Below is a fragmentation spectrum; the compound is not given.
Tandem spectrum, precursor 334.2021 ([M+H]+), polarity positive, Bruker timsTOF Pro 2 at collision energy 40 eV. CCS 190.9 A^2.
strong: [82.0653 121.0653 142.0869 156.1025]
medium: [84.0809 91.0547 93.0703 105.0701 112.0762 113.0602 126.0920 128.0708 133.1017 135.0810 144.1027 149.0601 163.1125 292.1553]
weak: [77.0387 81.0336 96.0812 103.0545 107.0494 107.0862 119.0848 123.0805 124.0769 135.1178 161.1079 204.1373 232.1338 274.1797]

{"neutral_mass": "333.1940", "fragments": "156.1025 C8H14NO2+, 142.0869 C7H12NO2+, 82.0653 C5H8N+", "diagnostic_ions": "91.0547 = benzyl/tropylium", "formula": "C19H27NO4", "rdbe": "7", "groups": "ester; amide; methoxy; benzene ring; piperidine", "smiles": "COC(=O)C1CCN(C(=O)COc2ccc(C(C)C)c(C)c2)CC1"}
